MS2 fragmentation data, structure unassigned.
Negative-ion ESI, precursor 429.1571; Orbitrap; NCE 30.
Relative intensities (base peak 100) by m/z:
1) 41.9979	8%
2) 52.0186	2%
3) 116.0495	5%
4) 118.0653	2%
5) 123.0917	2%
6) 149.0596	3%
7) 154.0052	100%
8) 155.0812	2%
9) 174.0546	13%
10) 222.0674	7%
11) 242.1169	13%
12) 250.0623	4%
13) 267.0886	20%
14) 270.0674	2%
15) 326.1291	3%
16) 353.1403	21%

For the [M-H]- case the neutral comes to 429.1571 + 1.0073 = 430.1644 Da.
Of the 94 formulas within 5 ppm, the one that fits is C23H27ClN2O4 (-3.6 ppm, RDBE 11).
Fragment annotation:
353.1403 C21H22ClN2O-, loss of C2H4O3
267.0886 C13H16ClN2O2-, loss of C10H10O2
222.0674 C12H13ClNO-, loss of C11H13NO3
174.0546 C10H8NO2-, loss of C13H18ClNO2
154.0052 C7H5ClNO-, loss of C16H21NO3
116.0495 C8H6N-, loss of C15H20ClNO4
41.9979 CNO-, loss of C22H26ClNO3; cyanate
Structural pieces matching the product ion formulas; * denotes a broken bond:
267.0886 *NC(=O)C(CC(C)C)NC(=O)c1ccc(Cl)cc1
222.0674 *C(CC(C)C)NC(=O)c1ccc(Cl)cc1
174.0546 *C(=O)NC(Cc1ccccc1)C(*)=O
154.0052 *NC(=O)c1ccc(Cl)cc1
Solution: methyl N-((4-chlorophenyl)carbonyl)leucylphenylalaninate (C23H27ClN2O4), SMILES COC(=O)C(Cc1ccccc1)NC(=O)C(CC(C)C)NC(=O)c1ccc(Cl)cc1.
